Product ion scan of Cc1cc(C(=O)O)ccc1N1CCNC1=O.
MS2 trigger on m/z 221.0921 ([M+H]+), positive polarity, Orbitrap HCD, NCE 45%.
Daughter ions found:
large (above 30% of base peak):
44.049 91.054 107.073 117.057 119.073 132.081 134.096 177.102
